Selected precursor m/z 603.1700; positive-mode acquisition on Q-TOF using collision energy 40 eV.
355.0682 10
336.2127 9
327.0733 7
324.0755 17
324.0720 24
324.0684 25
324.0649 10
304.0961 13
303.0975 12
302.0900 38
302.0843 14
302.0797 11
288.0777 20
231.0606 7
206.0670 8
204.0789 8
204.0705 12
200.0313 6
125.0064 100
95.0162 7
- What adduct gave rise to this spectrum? [2M+H]+
- Candidate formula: C13H19NO3S2
- Output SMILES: CCS(=O)(=O)C1CCN(C(=O)c2ccc(C)s2)CC1
- Which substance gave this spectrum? 4-(ethanesulfonyl)-1-(5-methylthiophene-2-carbonyl)piperidine
